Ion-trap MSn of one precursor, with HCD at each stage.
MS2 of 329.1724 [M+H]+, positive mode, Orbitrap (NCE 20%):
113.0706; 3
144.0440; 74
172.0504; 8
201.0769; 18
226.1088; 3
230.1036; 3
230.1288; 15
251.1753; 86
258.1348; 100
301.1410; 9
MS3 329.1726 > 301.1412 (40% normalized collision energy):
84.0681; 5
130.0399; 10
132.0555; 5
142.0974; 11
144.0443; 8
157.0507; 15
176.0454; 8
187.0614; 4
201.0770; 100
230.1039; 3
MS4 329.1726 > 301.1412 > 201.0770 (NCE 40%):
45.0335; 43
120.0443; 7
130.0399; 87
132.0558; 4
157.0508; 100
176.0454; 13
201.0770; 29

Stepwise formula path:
C16H21N6O2+ -(C2H4)-> C14H17N6O2+ -(C4H8N2O)-> C10H9N4O+
Formula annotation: C16H20N6O2
Resolved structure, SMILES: c1cn(-c2cccc(C(=O)N3CCN(C(=O)NCC)CC3)c2)nn1
